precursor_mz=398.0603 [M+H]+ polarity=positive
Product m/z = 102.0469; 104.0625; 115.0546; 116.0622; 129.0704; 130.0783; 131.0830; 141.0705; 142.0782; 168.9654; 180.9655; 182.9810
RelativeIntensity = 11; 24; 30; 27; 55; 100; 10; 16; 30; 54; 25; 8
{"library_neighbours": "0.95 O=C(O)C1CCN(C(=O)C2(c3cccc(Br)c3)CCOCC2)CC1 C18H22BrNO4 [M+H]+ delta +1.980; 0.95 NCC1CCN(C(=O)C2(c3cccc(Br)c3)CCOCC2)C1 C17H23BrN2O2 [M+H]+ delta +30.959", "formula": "C17H20BrNO5", "fragments": "182.9810 C8H8Br+, 180.9655 C8H6Br+, 168.9654 C7H6Br+, 142.0782 C11H10+, 141.0705 C11H9+, 130.0783 C10H10+, 129.0704 C10H9+", "groups": "carboxylic acid, amide, benzene ring, morpholine, aryl bromide", "smiles": "O=C(O)C1CN(C(=O)C2(c3cccc(Br)c3)CCOCC2)CCO1", "instrument": "Bruker timsTOF Pro 2", "collision_energy": "60 eV", "ccs": "175.1"}
